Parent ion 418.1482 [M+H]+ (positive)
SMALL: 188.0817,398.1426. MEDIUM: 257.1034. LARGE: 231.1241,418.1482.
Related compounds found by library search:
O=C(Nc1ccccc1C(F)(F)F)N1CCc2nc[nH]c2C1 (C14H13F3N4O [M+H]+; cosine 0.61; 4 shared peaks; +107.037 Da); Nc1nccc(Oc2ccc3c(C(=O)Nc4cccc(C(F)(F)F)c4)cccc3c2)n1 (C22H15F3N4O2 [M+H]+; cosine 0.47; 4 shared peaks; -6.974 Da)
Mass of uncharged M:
417.1413
Formulas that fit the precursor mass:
C20H18F3N5O2 (-0.8 ppm), C14H28FN3O6S2 (+1.4 ppm), C17H31Cl2FNO3P (+1.6 ppm); 77 CHNOPSFCl formulas within 5 ppm
Determine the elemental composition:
C20H18F3N5O2
Annotate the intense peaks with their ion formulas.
257.1034 C13H13N4O2+; 231.1241 C12H15N4O+
Structure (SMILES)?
O=C(Nc1ccc(C(F)(F)F)cc1)N1CCN(c2ccc(-c3ccco3)nn2)CC1
Instrument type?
Orbitrap ID-X
Energy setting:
NCE 20%
